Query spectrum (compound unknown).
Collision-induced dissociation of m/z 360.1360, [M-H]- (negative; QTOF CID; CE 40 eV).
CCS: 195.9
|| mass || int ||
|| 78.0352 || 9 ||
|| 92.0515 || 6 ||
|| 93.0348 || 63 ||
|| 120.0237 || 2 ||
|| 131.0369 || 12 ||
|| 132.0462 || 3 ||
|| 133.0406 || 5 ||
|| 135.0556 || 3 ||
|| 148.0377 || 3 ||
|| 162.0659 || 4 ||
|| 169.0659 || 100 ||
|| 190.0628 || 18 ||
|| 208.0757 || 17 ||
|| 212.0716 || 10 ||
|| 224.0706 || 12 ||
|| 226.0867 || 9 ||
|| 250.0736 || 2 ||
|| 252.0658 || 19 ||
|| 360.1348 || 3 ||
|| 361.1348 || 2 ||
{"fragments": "252.0658 C15H10NO3-; 208.0757 C14H10NO-; 190.0628 C9H8N3O2-; 169.0659 C12H9O-; 93.0348 C6H5O-", "formula": "C21H19N3O3", "groups": "amide, benzene ring, pyridine", "name": "2-[(4-phenoxyphenyl)formamido]-N-[(pyridin-4-yl)methyl]acetamide", "smiles": "c1ccccc1Oc1ccc(C(=O)NCC(=O)NCc2ccncc2)cc1"}
